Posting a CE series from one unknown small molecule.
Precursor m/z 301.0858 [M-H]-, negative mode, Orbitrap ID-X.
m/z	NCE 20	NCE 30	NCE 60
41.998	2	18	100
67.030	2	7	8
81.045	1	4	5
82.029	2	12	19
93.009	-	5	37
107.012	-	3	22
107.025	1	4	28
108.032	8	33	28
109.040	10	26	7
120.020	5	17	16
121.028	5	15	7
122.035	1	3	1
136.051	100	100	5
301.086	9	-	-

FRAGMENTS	41.998 CNO-
FORMULA	C13H11FN6O2
SMILES	O=c1c2cnn(C)c2nnn1CC(=O)Nc1cccc(F)c1
